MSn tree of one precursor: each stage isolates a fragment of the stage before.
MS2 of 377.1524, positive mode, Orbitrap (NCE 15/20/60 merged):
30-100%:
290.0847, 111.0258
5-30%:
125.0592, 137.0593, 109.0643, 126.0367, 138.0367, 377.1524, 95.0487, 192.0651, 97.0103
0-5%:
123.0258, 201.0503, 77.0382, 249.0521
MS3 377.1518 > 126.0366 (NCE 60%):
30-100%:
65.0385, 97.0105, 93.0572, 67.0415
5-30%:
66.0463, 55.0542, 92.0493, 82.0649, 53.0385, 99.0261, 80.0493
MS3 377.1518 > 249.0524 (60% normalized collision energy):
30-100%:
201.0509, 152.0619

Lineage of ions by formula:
C19H25N2O4S+ -(C13H17NO4)-> C6H8NS+
{"adduct": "[M+H]+", "formula": "C19H24N2O4S", "smiles": "COc1cccc(OCC(=O)NCC(c2cccs2)N2CCOCC2)c1"}
